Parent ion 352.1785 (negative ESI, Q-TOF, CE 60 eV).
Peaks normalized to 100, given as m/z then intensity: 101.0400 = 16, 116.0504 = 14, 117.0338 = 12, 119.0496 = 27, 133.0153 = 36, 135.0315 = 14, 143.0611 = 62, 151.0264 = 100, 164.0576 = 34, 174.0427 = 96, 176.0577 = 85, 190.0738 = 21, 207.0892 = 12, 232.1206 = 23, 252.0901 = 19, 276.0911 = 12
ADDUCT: [M-H]-
FORMULA: C19H23N5O2
SMILES: CC(C)(C)n1ncc2c(=O)[nH]c(N3CCOC(c4ccccc4)C3)nc21
NAME: 1-tert-butyl-6-(2-phenylmorpholin-4-yl)-1H,4H,5H-pyrazolo[3,4-d]pyrimidin-4-one
